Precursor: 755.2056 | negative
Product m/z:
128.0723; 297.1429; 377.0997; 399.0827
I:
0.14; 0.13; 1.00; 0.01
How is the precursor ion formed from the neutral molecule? [2M-H]-
What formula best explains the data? C15H20F2N2O5S
For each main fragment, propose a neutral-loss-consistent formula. 128.0723 C6H10NO2-
Groups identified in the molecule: carboxylic acid, sulfonamide, benzene ring, piperidine
Compound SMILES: CC(NS(=O)(=O)N1CCC(C(=O)O)CC1)c1cccc(OC(F)F)c1
Which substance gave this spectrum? 1-({1-[3-(difluoromethoxy)phenyl]ethyl}sulfamoyl)piperidine-4-carboxylic acid
Which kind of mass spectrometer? Bruker timsTOF Pro 2
Collision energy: 20/40/60 eV combined
CCS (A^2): 249.5
